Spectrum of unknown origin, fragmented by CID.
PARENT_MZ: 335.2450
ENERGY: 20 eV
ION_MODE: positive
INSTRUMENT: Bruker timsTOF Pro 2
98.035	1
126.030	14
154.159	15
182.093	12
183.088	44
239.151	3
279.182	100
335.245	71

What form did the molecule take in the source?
[M+H]+
Write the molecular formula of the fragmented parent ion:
C18H31N4O2+
Formula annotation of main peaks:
279.182 C14H23N4O2+; 183.088 C7H11N4O2+; 182.093 C8H12N3O2+; 154.159 C10H20N+; 126.030 C4H4N3O2+
What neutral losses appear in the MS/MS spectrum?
C4H8 (butene) to 279.182
Molecular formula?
C18H30N4O2
Tentative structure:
CC1CCC(N(C(=O)Cn2cnn(C(C)(C)C)c2=O)C2CC2)CC1
Identify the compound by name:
2-(1-tert-butyl-5-oxo-4,5-dihydro-1H-1,2,4-triazol-4-yl)-N-cyclopropyl-N-(4-methylcyclohexyl)acetamide
